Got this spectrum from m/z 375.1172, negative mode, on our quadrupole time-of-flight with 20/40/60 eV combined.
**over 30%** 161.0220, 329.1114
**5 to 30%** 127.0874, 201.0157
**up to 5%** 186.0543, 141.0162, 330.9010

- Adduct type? [M+HCOO]-
- Candidate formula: C15H17F3N2O3
- Give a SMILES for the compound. c1cc(OCC(=O)N2CC(C)C(C(N)=O)C2)cc(C(F)(F)F)c1
